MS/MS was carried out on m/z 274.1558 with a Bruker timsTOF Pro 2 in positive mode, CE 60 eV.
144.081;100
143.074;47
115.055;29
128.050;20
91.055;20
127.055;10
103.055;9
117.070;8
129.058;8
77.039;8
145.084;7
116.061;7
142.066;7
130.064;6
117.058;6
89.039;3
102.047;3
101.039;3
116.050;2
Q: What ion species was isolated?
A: [M+H]+
Q: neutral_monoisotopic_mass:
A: 273.1477
Q: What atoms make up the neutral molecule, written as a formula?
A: C15H19N3O2
Q: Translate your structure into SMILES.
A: CC(=O)NCCNC(=O)Cn1cc(C)c2ccccc21
